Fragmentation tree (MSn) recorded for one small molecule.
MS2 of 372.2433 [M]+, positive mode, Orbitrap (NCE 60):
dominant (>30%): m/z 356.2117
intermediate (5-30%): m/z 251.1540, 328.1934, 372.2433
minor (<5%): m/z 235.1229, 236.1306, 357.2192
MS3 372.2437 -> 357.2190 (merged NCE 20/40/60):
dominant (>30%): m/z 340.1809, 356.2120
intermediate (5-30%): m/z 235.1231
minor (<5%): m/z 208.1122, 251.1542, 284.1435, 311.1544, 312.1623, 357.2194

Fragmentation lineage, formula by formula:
C25H30N3+ -(CH3)-> C24H27N3+
{"formula": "C25H30N3+", "class": "Benzene and substituted derivatives / Diphenylmethanes", "smiles": "CN(C)c1ccc(C(=C2C=CC(=[N+](C)C)C=C2)c2ccc(N(C)C)cc2)cc1", "name": "Gentian violet cation"}
